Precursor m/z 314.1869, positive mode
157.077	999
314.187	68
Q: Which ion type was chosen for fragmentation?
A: [M+H]+
Q: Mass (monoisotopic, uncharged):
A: 313.1790
Q: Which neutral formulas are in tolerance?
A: C18H23N3O2 (+1.9 ppm), C8H21F2N9O2 (+3.2 ppm), C10H28ClN7S (-6.1 ppm), C11H28FN5S2 (+8.3 ppm); 26 CHNOPSFCl formulas within 10 ppm
Q: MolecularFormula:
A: C18H23N3O2
Q: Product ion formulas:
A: 157.077 C10H9N2+
Q: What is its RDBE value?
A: 9
Q: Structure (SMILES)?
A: c1cnn(-c2ccc(CN3CCOC4(CCCOC4)C3)cc2)c1
Q: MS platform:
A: Bruker timsTOF Pro 2
Q: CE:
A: 20 eV
Q: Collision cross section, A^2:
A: 177.7
